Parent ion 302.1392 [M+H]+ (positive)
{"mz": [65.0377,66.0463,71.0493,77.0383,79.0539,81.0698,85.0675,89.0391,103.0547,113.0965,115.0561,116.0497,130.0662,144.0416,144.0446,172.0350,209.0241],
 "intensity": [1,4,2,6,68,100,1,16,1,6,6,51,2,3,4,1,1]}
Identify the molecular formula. C17H19NO4
Can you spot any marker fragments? 77.0383 = phenyl
Sum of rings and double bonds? 9
Detected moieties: ester, methoxy, benzene ring
Known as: 2-methoxycyclohexyl 2-phenyl-1,3-oxazole-4-carboxylate
Propose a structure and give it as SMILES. COC1CCCCC1OC(=O)c1coc(-c2ccccc2)n1
Instrument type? Bruker timsTOF Pro 2
Collision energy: 60 eV
Collision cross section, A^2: 163.5
